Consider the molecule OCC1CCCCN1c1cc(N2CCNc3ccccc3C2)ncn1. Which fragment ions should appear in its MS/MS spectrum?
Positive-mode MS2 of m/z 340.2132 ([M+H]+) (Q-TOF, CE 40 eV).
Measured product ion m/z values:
intense, above 30% of base peak: [340.2141 [C19H26N5O+], 209.1405 [C10H17N4O+], 132.0811 [C9H10N+], 198.1031 [C12H12N3+]]
moderate, 5-30%: [322.2028 [C19H24N5+], 191.1295 [C10H15N4+], 296.1758 [C18H22N3O+], 233.1402 [C12H17N4O+], 81.0704 [C6H9+], 215.1297 [C12H15N4+], 117.0571 [C8H7N+], 111.0665, 203.1292 [C11H15N4+]]
faint, below 5%: [163.0993 [C8H11N4+], 235.1555 [C12H19N4O+], 161.0823 [C8H9N4+], 165.1020, 164.1190 [C9H14N3+], 135.0669 [C6H7N4+], 217.1442 [C12H17N4+]]
CCS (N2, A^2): 181.2
